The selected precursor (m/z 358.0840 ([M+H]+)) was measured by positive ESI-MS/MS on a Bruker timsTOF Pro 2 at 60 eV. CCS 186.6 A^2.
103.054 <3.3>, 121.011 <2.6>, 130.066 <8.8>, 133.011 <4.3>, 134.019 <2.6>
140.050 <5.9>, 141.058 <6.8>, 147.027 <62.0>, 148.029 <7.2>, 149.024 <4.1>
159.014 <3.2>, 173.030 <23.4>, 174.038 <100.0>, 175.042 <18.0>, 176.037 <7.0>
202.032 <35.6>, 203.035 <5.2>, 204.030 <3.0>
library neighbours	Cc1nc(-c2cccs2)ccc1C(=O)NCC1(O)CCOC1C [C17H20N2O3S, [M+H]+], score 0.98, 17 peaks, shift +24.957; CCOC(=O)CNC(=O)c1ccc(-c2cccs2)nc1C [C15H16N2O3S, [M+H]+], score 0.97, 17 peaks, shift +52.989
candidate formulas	C21H7N7 (+1.2 ppm), C15H14F3N3O2S (+2.4 ppm), C17H12F5NO2 (-5.9 ppm), C15H20ClN3OS2 (+8.7 ppm); 120 CHNOPSFCl formulas within 10 ppm
formula	C15H14F3N3O2S
fragments	202.032 C11H8NOS+, 174.038 C10H8NS+, 173.030 C10H7NS+, 159.014 C9H5NS+
rdbe	9
name	2-{[2-methyl-6-(thiophen-2-yl)pyridin-3-yl]formamido}-N-(2,2,2-trifluoroethyl)acetamide
smiles	Cc1nc(-c2cccs2)ccc1C(=O)NCC(=O)NCC(F)(F)F
